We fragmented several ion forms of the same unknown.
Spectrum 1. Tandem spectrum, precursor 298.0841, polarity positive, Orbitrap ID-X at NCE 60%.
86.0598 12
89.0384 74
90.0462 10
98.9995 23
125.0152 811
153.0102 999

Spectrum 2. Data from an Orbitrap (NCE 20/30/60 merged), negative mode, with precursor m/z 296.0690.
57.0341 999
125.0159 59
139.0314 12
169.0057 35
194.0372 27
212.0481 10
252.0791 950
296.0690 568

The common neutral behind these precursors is 297.0768 from 298.0841 as [M+H]+, 297.0763 from 296.0690 as [M-H]-.
FORMULA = C14H16ClNO4
FRAGMENTS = from the [M-H]- precursor, 252.0791 C13H15ClNO2-, 125.0159 C7H6Cl-, 57.0341 C3H5O-
SMILES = Cc1cccc(C(=O)N2CCOCC2CC(=O)O)c1Cl
